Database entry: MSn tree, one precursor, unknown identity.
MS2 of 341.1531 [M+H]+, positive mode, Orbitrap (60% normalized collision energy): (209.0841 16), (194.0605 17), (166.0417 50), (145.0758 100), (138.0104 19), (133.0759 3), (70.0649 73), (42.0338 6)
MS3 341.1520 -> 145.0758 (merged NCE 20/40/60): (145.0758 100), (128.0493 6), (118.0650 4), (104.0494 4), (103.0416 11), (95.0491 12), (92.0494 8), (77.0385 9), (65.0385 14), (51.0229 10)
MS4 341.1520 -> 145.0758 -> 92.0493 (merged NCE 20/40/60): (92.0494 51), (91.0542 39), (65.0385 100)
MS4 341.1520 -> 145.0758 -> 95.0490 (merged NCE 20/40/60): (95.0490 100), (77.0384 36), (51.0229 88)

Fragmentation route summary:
C19H22ClN4+ -(C10H13ClN2)-> C9H9N2+ -(C3H3N)-> C6H6N+
Formula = C19H21ClN4
Smiles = Cn1c(CN2CCN(c3cccc(Cl)c3)CC2)nc2ccccc21
